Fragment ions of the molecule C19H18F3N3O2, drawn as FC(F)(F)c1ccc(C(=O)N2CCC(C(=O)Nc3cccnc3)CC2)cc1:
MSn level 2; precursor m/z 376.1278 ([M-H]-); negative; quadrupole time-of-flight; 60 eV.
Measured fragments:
- s > 30 %: 93.0465 145.0273 [C7H4F3-]
- w ≤ 5 %: 170.0231 [C8H3F3N-]
